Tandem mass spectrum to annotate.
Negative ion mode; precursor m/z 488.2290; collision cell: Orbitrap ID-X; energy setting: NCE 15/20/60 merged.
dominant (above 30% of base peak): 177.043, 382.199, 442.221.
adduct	[M+HCOO]-
precursor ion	C26H34NO8-
fragments	442.221 C25H32NO6-; 177.043 C9H7NO3-
formula	C25H33NO6
class	Organoheterocyclic compounds > Isoindoles and derivatives > Isoindoles
name	Stachyin A
smiles	CC(=O)OC1CC2(C)C(CCC(C)C23Cc2c(O)cc4c(c2O3)CNC4=O)C(C)(C)C1O
